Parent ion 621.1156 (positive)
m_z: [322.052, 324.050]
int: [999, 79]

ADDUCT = [2M+Na]+
NEUTRAL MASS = 299.0628
FORMULA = C13H14FNO4S
INSTRUMENT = Bruker timsTOF Pro 2
COLLISION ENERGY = 20/40/60 eV combined
CCS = 223.1
